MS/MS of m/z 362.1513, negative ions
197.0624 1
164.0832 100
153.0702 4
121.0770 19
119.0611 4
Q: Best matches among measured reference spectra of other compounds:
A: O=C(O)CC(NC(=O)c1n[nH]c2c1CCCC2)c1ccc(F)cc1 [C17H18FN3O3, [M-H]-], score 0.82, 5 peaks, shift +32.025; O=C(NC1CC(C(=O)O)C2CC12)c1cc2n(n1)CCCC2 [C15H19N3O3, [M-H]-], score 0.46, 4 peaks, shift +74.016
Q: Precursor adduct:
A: [M-H]-
Q: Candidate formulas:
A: C12H23FN7O3P (+0.5 ppm), C21H21N3O3 (+0.8 ppm), C16H22ClN7O (+3.1 ppm); 69 CHNOPSFCl formulas within 10 ppm
Q: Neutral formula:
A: C21H21N3O3
Q: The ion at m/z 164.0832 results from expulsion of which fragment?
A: C13H10O2
Q: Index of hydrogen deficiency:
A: 13
Q: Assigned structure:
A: c1(C(CC(=O)O)NC(=O)c2cnn3c2CCCC3)ccc2ccccc2c1
Q: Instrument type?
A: Bruker timsTOF Pro 2
Q: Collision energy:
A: 40 eV
Q: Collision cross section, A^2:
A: 197.5
